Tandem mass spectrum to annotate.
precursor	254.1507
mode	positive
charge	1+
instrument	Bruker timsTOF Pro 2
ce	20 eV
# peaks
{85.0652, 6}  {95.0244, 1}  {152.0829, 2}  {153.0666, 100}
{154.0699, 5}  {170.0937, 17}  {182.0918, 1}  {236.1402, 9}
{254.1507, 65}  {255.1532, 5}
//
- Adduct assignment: [M+H]+
- Give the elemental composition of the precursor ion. C12H20N3O3+
- Which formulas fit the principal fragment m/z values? 236.1402 C12H18N3O2+; 170.0937 C7H12N3O2+; 153.0666 C7H9N2O2+; 85.0652 C5H9O+
- State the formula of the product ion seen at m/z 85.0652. C5H9O+
- Suggest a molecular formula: C12H19N3O3
- Notes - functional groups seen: amide, methoxy, pyrazole
- Report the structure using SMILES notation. c1cn(CCOC)nc1C(=O)NCC1CCCO1
